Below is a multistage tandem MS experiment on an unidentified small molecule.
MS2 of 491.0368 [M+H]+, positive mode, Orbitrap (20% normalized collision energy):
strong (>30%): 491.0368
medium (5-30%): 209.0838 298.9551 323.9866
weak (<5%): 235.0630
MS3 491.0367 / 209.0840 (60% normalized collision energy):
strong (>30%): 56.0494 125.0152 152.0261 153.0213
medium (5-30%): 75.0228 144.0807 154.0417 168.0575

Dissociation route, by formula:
C22H21BrClN2O4+, minus C11H7BrO4 gives C11H14ClN2+
1. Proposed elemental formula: C22H20BrClN2O4
2. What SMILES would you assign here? COc1cc(Br)cc2cc(C(=O)N3CCN(c4ccc(C)c(Cl)c4)CC3)c(=O)oc12
